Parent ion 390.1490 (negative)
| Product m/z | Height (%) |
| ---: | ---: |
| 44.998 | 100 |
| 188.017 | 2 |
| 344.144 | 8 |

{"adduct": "[M+HCOO]-", "neutral_mass": "345.1511", "formula": "C18H23N3O2S", "fragments": "344.144 C18H22N3O2S-", "groups": "amide; urea; benzene ring; piperidine; thiophene", "smiles": "CC(=O)N(C)C1CCN(C(=O)NCc2csc3ccccc23)CC1", "instrument": "Orbitrap ID-X", "collision_energy": "NCE 20"}
